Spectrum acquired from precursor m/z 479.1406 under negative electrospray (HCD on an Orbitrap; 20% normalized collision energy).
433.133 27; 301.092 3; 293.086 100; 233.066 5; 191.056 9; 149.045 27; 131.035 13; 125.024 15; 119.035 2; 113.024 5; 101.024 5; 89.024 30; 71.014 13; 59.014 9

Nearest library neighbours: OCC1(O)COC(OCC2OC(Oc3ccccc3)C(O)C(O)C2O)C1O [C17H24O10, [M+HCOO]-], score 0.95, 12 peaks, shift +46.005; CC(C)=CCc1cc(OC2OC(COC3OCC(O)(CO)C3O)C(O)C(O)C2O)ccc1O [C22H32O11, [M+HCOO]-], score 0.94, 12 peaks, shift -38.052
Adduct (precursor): [M+HCOO]-
Which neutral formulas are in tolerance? C18H26O12 (-0.1 ppm), C31H18N2O (+1.1 ppm), C22H24ClFN2O4 (+3.5 ppm); 113 CHNOPSFCl formulas within 5 ppm
Give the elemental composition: C18H26O12
Deduce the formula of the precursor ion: C19H27O14-
Which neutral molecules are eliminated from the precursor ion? CH2O2 (formic acid from the adduct) to 433.133
double_bond_equivalents: 6
Identify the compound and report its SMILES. O1C(COC2OCC(O)C(O)C2O)C(O)C(O)C(O)C1Oc1ccc(O)c(OC)c1
What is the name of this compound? 2-(4-Hydroxy-3-methoxyphenoxy)-6-[(3,4,5-trihydroxyoxan-2-yl)oxymethyl]oxane-3,4,5-triol
